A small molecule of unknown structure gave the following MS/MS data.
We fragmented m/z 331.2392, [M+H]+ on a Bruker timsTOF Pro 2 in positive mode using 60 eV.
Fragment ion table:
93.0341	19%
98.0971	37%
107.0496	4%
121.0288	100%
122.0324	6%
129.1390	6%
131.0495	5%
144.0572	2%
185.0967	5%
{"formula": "C20H30N2O2", "smiles": "CNCC1CCCN(C(=O)c2ccccc2OC2CCCCC2)C1", "name": "({1-[2-(cyclohexyloxy)benzoyl]piperidin-3-yl}methyl)(methyl)amine"}
